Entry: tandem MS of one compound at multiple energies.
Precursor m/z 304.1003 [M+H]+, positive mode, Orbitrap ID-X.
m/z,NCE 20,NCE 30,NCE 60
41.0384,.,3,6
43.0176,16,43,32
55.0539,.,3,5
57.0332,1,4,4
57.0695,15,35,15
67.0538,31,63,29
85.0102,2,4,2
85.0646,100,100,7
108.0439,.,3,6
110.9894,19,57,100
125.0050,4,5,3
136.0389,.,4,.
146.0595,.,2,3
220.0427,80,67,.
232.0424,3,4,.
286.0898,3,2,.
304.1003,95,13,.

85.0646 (C5H9O+) dominates at low energy and 110.9894 (C5H3OS+) at high energy.
1. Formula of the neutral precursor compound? C16H17NO3S
2. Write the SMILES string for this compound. O=C(Nc1ccc(OCC2CCCO2)cc1)c1cccs1
